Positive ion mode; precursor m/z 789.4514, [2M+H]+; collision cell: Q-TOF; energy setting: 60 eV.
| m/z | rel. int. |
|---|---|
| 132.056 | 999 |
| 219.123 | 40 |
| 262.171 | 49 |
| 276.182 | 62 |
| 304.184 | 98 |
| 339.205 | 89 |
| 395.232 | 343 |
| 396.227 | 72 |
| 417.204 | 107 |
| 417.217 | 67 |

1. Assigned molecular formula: C20H26N8O
2. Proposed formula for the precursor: C40H53N16O2+
3. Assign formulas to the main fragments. 395.232 C20H27N8O+; 339.205 C17H23N8+; 276.182 C14H22N5O+; 219.123 C11H15N4O+; 132.056 C7H6N3+
4. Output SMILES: Cc1nc(C(=O)N(C)C)nc(N2CCC(NCc3cnn4ncccc34)C2)c1C
